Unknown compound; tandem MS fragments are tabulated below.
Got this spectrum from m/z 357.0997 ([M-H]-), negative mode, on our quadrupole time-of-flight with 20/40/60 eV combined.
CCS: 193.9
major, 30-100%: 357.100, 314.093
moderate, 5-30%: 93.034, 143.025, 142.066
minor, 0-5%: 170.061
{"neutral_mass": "358.1066", "precursor_ion": "C20H13N4O3-", "fragments": "143.025 C8H3N2O-, 142.066 C10H8N-, 93.034 C6H5O-", "formula": "C20H14N4O3", "rdbe": "16", "groups": "amide; benzene ring; pyridine", "smiles": "O=C(Nc1cccc(-c2nnco2)c1)c1ccc(Oc2ccccc2)nc1"}
